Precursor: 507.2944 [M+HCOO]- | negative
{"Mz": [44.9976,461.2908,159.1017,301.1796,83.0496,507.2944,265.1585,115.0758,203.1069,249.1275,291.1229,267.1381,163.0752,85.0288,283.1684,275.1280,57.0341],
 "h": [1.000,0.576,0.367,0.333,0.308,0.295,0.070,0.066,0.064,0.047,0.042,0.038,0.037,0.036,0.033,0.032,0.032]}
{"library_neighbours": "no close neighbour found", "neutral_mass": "462.2981", "formula": "C27H42O6", "np_class": "Terpenoids > Steroids", "name": "Podecdysone B", "smiles": "O=C1CC2=C(CCC3(C)C2=CCC3C(C)(O)C(O)CCC(C)(C)O)C2(C)CC(O)C(O)CC12", "reported_from": "Niedenzuella multiglandulosa", "instrument": "Orbitrap ID-X", "collision_energy": "NCE 20/30/60 merged"}
